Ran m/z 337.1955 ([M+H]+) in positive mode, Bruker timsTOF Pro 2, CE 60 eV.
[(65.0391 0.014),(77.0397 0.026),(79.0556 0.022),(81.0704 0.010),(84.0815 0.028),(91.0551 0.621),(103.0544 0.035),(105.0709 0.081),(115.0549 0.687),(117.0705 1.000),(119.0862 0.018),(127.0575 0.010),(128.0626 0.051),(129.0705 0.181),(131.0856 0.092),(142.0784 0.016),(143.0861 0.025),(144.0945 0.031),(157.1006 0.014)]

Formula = C18H28N2O2S
Fragments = 131.0856 C10H11+; 129.0705 C10H9+; 117.0705 C9H9+; 115.0549 C9H7+; 91.0551 C7H7+
Smiles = CC1(C)C(NCC2CCN(S(C)(=O)=O)C2)CC1c1ccccc1
